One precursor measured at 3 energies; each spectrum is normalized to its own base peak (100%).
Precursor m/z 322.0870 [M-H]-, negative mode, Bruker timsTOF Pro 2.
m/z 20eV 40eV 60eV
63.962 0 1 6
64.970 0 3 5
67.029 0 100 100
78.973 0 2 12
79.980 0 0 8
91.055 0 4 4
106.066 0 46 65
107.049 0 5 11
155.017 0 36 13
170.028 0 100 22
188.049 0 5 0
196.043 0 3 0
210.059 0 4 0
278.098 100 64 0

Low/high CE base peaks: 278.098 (C13H16N3O2S-) / 67.029 (C3H3N2-).
Fragment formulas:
278.098 C13H16N3O2S-, 170.028 C7H8NO2S-, 155.017 C7H7O2S-, 107.049 C7H7O-, 78.973 HNO2S-, 67.029 C3H3N2-
Composition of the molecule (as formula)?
C14H17N3O4S
Proposed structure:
Cc1cccc(S(=O)(=O)NCCCn2cccn2)c1C(=O)O
